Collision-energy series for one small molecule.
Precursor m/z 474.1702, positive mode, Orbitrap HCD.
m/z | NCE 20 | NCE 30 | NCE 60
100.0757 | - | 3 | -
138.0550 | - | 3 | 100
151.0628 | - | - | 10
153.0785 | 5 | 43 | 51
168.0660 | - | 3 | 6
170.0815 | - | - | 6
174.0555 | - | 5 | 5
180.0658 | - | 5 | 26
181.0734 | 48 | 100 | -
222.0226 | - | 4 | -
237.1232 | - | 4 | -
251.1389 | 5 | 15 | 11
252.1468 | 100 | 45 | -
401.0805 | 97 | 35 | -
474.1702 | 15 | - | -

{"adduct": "[M+H]+", "fragments": "401.0805 C19H17N2O6S+, 252.1468 C13H20N2O3+, 251.1389 C13H19N2O3+, 181.0734 C9H11NO3+, 180.0658 C9H10NO3+, 153.0785 C8H11NO2+", "formula": "C23H27N3O6S", "smiles": "CCN(CC)C(=O)c1cc(NS(=O)(=O)c2ccc3[nH]c(=O)cc(C)c3c2)c(OC)c(OC)c1"}
